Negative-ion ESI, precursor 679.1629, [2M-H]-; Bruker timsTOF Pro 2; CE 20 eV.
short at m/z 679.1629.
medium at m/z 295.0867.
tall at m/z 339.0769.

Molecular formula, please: C13H16N4O5S. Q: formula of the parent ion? C26H31N8O10S2-. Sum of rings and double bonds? 8.
